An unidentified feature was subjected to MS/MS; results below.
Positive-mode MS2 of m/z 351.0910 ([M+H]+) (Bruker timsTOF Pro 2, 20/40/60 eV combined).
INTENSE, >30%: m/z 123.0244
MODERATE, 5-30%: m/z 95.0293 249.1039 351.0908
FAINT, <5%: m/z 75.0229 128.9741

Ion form [M+H]+; neutral M computed as 351.0910 - 1.0073 = 350.0837.
How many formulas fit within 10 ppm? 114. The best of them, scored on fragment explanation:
C18H14N4O2S -0.1 ppm, 100%
C17H16ClFN2O3 +1.1 ppm, 100%
C16H16FN2O4P +1.6 ppm, 100%
C13H17F2N2O5P -1.7 ppm, 100%
Fragment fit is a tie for C17H16ClFN2O3 and C18H14N4O2S. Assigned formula C17H16ClFN2O3 (+1.1 ppm, RDBE 10).
Fragment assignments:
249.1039 C13H14FN2O2+, loss of C4H3ClO
128.9741 C5H2ClO2+, loss of C12H15FN2O
123.0244 C7H4FO+, loss of C10H13ClN2O2
95.0293 C6H4F+, loss of C11H13ClN2O3
75.0229 C6H3+, loss of C11H14ClFN2O3
Correct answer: O=C(c1ccc(Cl)o1)N1CCCN(C(=O)c2ccccc2F)CC1 with formula C17H16ClFN2O3
